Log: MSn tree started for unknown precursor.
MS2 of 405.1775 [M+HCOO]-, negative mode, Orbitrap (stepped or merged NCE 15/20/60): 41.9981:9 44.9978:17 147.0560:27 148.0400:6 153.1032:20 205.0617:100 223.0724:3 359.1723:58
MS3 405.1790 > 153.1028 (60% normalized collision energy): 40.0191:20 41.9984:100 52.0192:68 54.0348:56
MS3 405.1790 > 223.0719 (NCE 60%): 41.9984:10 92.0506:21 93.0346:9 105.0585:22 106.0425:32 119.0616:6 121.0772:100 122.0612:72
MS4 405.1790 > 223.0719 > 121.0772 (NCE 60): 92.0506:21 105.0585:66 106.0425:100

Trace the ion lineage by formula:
C19H25N4O6- -(C11H12N2O5)-> C8H13N2O-
Q: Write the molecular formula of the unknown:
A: C18H24N4O4
Q: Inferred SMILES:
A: NC(=O)COc1cccc(CNC(=O)N2CCCC2C(=O)NC2CC2)c1
